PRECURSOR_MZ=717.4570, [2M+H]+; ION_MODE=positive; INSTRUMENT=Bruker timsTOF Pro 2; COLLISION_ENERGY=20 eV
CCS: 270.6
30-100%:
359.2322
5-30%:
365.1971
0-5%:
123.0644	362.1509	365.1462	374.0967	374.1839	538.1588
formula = C21H30N2O3
fragments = 359.2322 C21H31N2O3+
